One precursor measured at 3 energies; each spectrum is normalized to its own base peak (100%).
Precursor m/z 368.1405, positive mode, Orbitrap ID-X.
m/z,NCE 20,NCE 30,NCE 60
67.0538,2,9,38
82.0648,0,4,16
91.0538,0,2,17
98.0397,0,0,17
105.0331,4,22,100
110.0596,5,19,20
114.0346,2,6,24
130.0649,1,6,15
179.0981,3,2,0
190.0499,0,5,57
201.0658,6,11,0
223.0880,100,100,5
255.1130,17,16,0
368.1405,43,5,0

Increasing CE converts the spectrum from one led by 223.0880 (C11H12FN2O2+) to one led by 105.0331 (C7H5O+).
Ion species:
[M+H]+
Assign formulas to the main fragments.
255.1130 C15H15N2O2+, 223.0880 C11H12FN2O2+, 201.0658 C11H9N2O2+, 130.0649 C9H8N+, 114.0346 C5H5FNO+, 110.0596 C6H8NO+, 105.0331 C7H5O+, 98.0397 C5H5FN+
Which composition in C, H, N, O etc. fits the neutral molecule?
C20H18FN3O3
Translate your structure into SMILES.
O=C(c1cc(-c2ccccc2)on1)N1CCC(COc2ccc(F)cn2)C1
